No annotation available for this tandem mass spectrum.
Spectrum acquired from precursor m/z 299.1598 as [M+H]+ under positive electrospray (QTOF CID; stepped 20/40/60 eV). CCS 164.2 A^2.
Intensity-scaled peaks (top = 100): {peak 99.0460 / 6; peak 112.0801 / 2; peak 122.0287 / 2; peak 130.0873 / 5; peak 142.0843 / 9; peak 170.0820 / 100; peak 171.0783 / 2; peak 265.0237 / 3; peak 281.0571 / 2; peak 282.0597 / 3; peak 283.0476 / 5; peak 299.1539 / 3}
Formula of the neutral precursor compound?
C14H22N2O5
Suggested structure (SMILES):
CN(CC(=O)N1CCCC(C(=O)O)C1)C(=O)C1CCOC1
Can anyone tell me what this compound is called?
1-{2-[N-methyl-1-(oxolan-3-yl)formamido]acetyl}piperidine-3-carboxylic acid
